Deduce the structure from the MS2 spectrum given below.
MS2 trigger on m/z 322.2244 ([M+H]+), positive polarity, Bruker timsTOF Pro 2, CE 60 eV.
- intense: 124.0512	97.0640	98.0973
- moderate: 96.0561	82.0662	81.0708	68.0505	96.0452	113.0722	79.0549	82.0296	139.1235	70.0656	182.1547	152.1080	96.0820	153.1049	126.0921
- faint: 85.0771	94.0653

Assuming [M+H]+, what neutral mass results? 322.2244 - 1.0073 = 321.2171 Da.
10 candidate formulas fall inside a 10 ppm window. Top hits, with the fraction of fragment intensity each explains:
C13H28FN5O3 -1.5 ppm, 61%
C16H27N5O2 +2.0 ppm, 99%
C11H28ClN9 +4.7 ppm, 77%
C11H25F2N9 -9.3 ppm, 60%
In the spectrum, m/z 96.0452 is attributed to C5H6NO+ from C16H27N5O2, which C11H28ClN9 cannot reproduce.
Most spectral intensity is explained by C16H27N5O2; it sits at +2.0 ppm with RDBE 6.
With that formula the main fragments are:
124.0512 C5H6N3O+, loss of C11H22N2O
98.0973 C6H12N+, loss of C10H16N4O2
97.0640 C6H9O+, loss of C10H19N5O
96.0561 C4H6N3+, loss of C12H22N2O2
82.0662 C5H8N+, loss of C11H20N4O2
81.0708 C6H9+, loss of C10H19N5O2
68.0505 C4H6N+, loss of C12H22N4O2
Bond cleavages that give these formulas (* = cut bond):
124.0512 *C(=O)Cc1cnnn1C
96.0561 *Cc1cnnn1C
The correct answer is 1-{3,5-dimethyl-4-[2-(1-methyl-1H-1,2,3-triazol-5-yl)acetyl]piperazin-1-yl}-2,2-dimethylpropan-1-one, C16H27N5O2, SMILES O=C(Cc1cnnn1C)N1C(C)CN(C(=O)C(C)(C)C)CC1C.
